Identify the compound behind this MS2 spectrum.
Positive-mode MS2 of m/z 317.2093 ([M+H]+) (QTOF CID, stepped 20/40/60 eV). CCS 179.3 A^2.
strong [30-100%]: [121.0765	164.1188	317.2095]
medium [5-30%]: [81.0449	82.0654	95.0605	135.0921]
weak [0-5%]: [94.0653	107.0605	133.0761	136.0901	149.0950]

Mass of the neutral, [M+H]+ basis: 317.2093 - 1.0073 = 316.2020 Da
How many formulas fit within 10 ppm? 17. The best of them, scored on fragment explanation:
C13H25FN6O2 -0.9 ppm, 99%
C14H29N4O2P -2.5 ppm, 97%
C16H24N6O +2.7 ppm, 99%
C13H28N6OS -7.9 ppm, 99%
Tie-break: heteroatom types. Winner C16H24N6O (+2.7 ppm, RDBE 8); runner-up C13H25FN6O2 needs more element kinds.
Peak-by-peak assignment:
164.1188 C9H14N3+, loss of C7H11N3O
135.0921 C8H11N2+, loss of C8H14N4O
121.0765 C7H9N2+, loss of C9H16N4O
95.0605 C5H7N2+, loss of C11H18N4O
94.0653 C6H8N+, loss of C10H17N5O
82.0654 C5H8N+, loss of C11H17N5O
81.0449 C4H5N2+, loss of C12H20N4O
Which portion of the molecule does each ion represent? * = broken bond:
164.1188 *CN1CCCC(c2ccn[nH]2)C1
135.0921 *CCCC(C*)c1ccn[nH]1
94.0653 *CN1CCCC(*)C1
82.0654 *C1CCCN(*)C1
It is 2-[3-(1H-pyrazol-5-yl)piperidin-1-yl]-N-(1,3,5-trimethyl-1H-pyrazol-4-yl)acetamide, C16H24N6O; SMILES string [nH]1nccc1C1CCCN(CC(=O)Nc2c(C)nn(C)c2C)C1.
